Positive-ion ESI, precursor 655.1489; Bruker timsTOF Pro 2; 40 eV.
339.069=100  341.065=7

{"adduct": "[2M+Na]+", "neutral_mass": "316.0794", "formula": "C15H13FN4OS"}
